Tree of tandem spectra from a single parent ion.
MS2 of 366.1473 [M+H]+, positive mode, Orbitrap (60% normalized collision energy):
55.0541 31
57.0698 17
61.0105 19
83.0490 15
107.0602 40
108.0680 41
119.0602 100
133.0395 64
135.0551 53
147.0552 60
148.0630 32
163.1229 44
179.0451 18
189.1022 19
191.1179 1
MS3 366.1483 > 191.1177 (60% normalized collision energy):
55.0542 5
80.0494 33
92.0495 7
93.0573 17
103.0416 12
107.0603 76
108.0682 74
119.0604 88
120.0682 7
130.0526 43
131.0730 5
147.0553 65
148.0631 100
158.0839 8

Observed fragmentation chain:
C17H24N3O4S+ -(C6H9NO3S)-> C11H15N2O+
- Neutral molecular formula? C17H23N3O4S
- Structure, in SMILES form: CSCCC(NC(=O)N1c2ccccc2NC(=O)C1C(C)C)C(=O)O
